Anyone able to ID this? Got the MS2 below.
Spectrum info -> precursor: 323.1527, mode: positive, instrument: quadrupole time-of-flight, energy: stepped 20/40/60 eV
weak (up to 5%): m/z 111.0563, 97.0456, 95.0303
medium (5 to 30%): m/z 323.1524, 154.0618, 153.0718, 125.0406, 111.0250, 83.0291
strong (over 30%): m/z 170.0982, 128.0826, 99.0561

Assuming [M+H]+, what neutral mass results? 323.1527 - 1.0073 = 322.1454 Da.
10 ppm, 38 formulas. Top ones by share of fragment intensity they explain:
C12H20F2N4O4 +0.5 ppm, 100%
C13H24FN2O4P -1.1 ppm, 100%
C15H19FN4O3 +4.1 ppm, 100%
C10H17F3N8O -7.2 ppm, 100%
The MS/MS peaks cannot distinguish C15H19FN4O3 from C12H20F2N4O4. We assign C15H19FN4O3 (+4.1 ppm error, RDBE 8).
Assigned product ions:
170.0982 C9H13FNO+, loss of C6H7N3O2
153.0718 C9H10FO+, loss of C6H10N4O2
128.0826 C5H10N3O+, loss of C10H10FNO2
125.0406 C7H6FO+, loss of C8H14N4O2
111.0250 C6H4FO+, loss of C9H16N4O2
99.0561 C4H7N2O+, loss of C11H13FN2O2
97.0456 C6H6F+, loss of C9H14N4O3
83.0291 C5H4F+, loss of C10H16N4O3
Fragments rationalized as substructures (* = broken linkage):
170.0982 *NC(C)COc1ccccc1F
153.0718 *C(C)COc1ccccc1F
128.0826 *NCCc1nc(C)no1
125.0406 *COc1ccccc1F
Best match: Cc1noc(CCNC(=O)NC(C)COc2ccccc2F)n1 [C15H19FN4O3]
